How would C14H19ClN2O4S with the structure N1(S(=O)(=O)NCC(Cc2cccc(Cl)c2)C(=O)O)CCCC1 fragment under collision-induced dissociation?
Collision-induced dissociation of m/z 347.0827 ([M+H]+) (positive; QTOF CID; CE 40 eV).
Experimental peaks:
strong (>30%): 70.065 134.027 151.032 163.054
medium (5-30%): 115.055 116.062 179.026
